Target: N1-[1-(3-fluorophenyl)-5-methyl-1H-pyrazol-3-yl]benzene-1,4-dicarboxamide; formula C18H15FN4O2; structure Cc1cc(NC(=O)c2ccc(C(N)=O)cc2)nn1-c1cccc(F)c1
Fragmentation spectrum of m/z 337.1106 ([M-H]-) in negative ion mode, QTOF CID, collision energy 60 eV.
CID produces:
64.0080 (0.030) 91.0192 (0.064) 106.0413 (0.067) 110.0422 (0.347) 111.0244 (0.225) 120.0454 (0.776) 122.0359 (1.000) 170.0347 (0.286) 170.0380 (0.285) 175.0658 (0.165) 188.0456 (0.626) 189.0688 (0.038) 216.0565 (0.097)
Ion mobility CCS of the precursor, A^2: 188.7
